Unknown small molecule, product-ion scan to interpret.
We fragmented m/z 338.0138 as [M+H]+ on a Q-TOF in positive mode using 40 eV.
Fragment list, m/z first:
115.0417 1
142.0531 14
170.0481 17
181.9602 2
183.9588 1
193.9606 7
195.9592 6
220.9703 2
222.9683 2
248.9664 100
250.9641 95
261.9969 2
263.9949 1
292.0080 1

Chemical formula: C13H12BrN3O3. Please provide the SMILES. COC(=O)CNC(=O)c1cn(-c2ccc(Br)cc2)cn1.
